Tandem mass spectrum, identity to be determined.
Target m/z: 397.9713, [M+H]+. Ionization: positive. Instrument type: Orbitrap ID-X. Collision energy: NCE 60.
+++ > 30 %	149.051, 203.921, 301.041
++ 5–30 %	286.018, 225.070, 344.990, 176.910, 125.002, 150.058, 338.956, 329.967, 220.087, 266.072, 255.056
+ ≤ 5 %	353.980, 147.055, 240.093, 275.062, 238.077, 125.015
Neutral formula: C15H10BrClFN3O2
Structural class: Benzoic acids and derivatives
Structure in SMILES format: c12ncn(C)c1cc(C(=O)O)c(Nc1ccc(Br)cc1Cl)c2F
